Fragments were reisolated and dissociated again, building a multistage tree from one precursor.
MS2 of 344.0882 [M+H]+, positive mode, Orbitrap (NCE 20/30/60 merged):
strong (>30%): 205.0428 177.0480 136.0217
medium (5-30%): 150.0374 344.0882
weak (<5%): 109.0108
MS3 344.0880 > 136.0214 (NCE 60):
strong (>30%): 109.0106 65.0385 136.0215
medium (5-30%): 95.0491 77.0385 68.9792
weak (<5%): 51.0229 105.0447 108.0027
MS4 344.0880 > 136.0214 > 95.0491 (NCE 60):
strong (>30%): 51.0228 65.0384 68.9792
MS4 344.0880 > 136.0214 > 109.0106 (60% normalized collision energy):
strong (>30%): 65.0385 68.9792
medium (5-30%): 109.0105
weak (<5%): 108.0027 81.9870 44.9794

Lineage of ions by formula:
C17H18N3OS2+ -(C10H12N2OS)-> C7H6NS+ -(CHN)-> C6H5S+
1. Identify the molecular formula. C17H17N3OS2
2. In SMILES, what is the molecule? CSc1ccccc1NC(=O)CN(C)c1nc2ccccc2s1
